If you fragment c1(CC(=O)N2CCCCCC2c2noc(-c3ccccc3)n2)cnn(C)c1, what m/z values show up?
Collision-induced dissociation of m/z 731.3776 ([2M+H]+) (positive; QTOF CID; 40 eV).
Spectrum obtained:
strong (>30%): 366.193 [C20H24N5O2+] 244.145 [C14H18N3O+]
medium (5-30%): 220.147 [C12H18N3O+] 123.093 [C7H11N2+] 98.097 [C6H12N+]
weak (<5%): 95.061 [C5H7N2+]
Ion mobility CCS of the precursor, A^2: 275.1
